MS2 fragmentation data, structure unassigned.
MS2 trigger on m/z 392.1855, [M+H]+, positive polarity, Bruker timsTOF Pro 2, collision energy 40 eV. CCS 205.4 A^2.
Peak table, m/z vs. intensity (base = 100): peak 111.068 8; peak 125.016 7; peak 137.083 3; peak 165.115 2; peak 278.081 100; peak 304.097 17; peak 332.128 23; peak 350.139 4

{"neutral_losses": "C3H6 (propene) to 350.139", "formula": "C19H26ClN5O2", "groups": "amide, aniline nitrogen, benzene ring, piperidine, aryl chloride", "name": "N-[(4-chlorophenyl)methyl]-4-methyl-5-[4-(propan-2-yloxy)piperidin-1-yl]-4H-1,2,4-triazole-3-carboxamide", "smiles": "CC(C)OC1CCN(c2nnc(C(=O)NCc3ccc(Cl)cc3)n2C)CC1"}
